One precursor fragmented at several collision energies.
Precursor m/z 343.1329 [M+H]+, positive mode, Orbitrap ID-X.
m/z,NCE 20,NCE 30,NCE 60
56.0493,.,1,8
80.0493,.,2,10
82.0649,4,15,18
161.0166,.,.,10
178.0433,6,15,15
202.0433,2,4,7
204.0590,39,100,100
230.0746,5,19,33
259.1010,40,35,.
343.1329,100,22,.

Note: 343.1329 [C16H19N6OS+] is the top peak at low CE, replaced by 204.0590 [C10H10N3S+] once the energy is high.
{"fragments": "259.1010 C13H15N4S+, 230.0746 C12H12N3S+, 204.0590 C10H10N3S+, 178.0433 C8H8N3S+, 161.0166 C8H5N2S+, 82.0649 C5H8N+, 80.0493 C5H6N+", "formula": "C16H18N6OS", "smiles": "c1(C)nc(CN2CCN(c3ccc(-c4cccs4)nn3)CC2)no1"}
